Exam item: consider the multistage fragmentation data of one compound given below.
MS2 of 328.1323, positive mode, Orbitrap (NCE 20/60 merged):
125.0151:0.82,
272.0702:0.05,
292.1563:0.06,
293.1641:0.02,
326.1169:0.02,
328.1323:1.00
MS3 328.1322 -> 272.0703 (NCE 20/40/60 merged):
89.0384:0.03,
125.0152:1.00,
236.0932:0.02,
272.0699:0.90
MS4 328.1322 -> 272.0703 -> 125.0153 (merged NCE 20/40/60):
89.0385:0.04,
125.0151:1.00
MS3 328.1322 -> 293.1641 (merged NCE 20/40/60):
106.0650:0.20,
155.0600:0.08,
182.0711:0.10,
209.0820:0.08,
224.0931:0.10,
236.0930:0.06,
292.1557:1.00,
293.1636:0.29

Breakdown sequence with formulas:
C17H19ClN5+ -(C4H8)-> C13H11ClN5+ -(C6H5N5)-> C7H6Cl+
C17H19ClN5+ -(Cl)-> C17H19N5+
1. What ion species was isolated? [M+H]+
2. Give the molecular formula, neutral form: C17H18ClN5
3. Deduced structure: Clc1ccc(Cn2ncc3c(N4CCCCC4)ncnc32)cc1
